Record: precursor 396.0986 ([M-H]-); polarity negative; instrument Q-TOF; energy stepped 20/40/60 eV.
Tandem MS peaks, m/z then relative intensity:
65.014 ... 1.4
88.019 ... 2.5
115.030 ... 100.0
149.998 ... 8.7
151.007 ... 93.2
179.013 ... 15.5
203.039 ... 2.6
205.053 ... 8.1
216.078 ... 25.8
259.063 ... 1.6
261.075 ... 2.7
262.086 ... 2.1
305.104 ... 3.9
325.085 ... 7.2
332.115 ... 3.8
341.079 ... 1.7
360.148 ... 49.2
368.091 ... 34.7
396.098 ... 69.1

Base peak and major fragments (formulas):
368.091 C18H15ClN5O2-; 216.078 C11H10N3O2-; 179.013 C7H4ClN4-
Fragment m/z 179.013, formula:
C7H4ClN4-
Which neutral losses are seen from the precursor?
N2 (nitrogen) to 368.091
Provide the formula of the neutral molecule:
C18H16ClN7O2
In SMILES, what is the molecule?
Cc1c(NC(=O)c2ccc(-n3cnnn3)cc2Cl)cccc1N1CCNC1=O
